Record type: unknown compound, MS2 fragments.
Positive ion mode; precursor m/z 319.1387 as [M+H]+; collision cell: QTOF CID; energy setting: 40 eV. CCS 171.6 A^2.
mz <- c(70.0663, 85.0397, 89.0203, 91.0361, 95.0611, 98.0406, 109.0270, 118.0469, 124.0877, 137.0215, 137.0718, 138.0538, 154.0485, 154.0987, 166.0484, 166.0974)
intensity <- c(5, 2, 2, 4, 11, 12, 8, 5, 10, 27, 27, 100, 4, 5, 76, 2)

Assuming [M+H]+, subtracting the adduct gives 319.1387 - 1.0073 = 318.1314 Da for the neutral.
formula_candidates=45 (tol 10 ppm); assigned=C13H17F3N4O2; error=+3.3 ppm; rdbe=6
Fragments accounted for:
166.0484 C6H7F3NO+, loss of C7H11N3O
137.0215 C5H4F3O+, loss of C8H14N4O
118.0469 C5H6F2N+, loss of C8H12FN3O2
109.0270 C4H4F3+, loss of C9H14N4O2
98.0406 C5H5FN+, loss of C8H13F2N3O2
91.0361 C4H5F2+, loss of C9H13FN4O2
70.0663 C4H8N+, loss of C9H10F3N3O2; pyrrolinium (proline/pyrrolidine immonium)
We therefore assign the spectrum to Cc1nc(C2(NC(=O)C3CNCC3C(F)(F)F)CCC2)no1, a compound of formula C13H17F3N4O2.
